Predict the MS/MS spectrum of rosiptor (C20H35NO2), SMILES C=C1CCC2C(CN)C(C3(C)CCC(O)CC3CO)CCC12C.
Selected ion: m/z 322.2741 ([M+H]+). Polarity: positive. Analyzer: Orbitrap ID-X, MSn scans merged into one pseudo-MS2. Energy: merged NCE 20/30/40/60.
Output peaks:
medium, 5-30%: 55.0542 [C4H7+],67.0541 [C5H7+],91.0541 [C7H7+],105.0698 [C8H9+],161.1325 [C12H17+]. strong, 30-100%: 79.0541 [C6H7+],81.0698 [C6H9+],93.0698 [C7H9+],95.0855 [C7H11+],107.0855 [C8H11+],304.2637 [C20H34NO+],322.2742 [C20H36NO2+].
